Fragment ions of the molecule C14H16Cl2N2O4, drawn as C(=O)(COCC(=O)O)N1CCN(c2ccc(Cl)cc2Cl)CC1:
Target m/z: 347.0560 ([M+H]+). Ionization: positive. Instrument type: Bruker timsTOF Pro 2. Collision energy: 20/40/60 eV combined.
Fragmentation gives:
347.0564 <94> | 301.0512 <100> | 243.0459 <26> | 231.0456 <18>
229.0300 <30> | 228.0222 <24> | 200.0037 <27> | 171.9724 <31>
